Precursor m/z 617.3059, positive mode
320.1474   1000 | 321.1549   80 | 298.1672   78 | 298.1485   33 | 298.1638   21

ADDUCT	[2M+Na]+
FORMULA	C16H19N5O
INSTRUMENT	Bruker timsTOF Pro 2
COLLISION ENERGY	20 eV
CCS	245.6
